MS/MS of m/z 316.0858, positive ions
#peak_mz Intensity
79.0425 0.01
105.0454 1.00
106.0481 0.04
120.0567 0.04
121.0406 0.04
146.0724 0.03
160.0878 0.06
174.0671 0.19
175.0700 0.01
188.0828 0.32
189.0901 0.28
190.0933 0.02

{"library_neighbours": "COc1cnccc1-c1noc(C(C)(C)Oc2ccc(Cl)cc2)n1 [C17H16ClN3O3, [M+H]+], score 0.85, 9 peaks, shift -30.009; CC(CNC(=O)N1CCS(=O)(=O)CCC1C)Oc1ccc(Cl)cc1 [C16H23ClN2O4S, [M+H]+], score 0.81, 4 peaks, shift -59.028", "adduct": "[M+H]+", "candidate_formulas": "C14H13N5O2S (-1.5 ppm), C16H14ClN3O2 (+3.4 ppm), C13H18Cl2F3N (+5.3 ppm), C13H18ClN3O2S (-7.3 ppm); 54 CHNOPSFCl formulas within 10 ppm", "formula": "C16H14ClN3O2", "precursor_ion": "C16H15ClN3O2+", "smiles": "CC(C)(Oc1ccc(Cl)cc1)c1nc(-c2ccncc2)no1", "instrument": "Bruker timsTOF Pro 2", "collision_energy": "40 eV"}
